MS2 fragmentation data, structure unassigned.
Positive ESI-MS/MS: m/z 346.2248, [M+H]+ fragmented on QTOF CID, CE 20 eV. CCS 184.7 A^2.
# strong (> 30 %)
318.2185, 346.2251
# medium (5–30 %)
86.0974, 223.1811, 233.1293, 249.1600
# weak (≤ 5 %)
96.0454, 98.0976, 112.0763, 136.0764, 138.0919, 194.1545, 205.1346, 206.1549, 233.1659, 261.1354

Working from [M+H]+: M = 346.2248 - 1.0073 = 345.2175 Da.
Of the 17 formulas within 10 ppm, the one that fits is C18H27N5O2 (+3.0 ppm, RDBE 8).
Diagnostic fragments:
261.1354 C13H17N4O2+, loss of piperidine (C5H11N)
249.1600 C14H21N2O2+, loss of C4H7N3
233.1293 C13H17N2O2+, loss of C5H11N3
223.1811 C13H23N2O+, loss of C5H5N3O
194.1545 C12H20NO+, loss of C6H8N4O
86.0974 C5H12N+, loss of C13H16N4O2
Candidate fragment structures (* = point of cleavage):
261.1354 *C(=O)C1CC12CCN(C(=O)c1cnnn1CC)CC2
249.1600 *C(=O)N1CCC2(CC1)CC2C(=O)N1CCCCC1
223.1811 *N1CCC2(CC1)CC2C(=O)N1CCCCC1
86.0974 *N1CCCCC1
Solution: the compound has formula C18H27N5O2 and SMILES N1(C(=O)C2CC23CCN(C(=O)c2cnnn2CC)CC3)CCCCC1.
